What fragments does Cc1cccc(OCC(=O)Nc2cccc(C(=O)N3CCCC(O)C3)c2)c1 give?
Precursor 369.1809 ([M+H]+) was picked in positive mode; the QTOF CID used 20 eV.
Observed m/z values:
Moderate, 5–30 % | 84.082, 351.171
Major, > 30 % | 268.098, 369.182
CCS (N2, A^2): 197.8
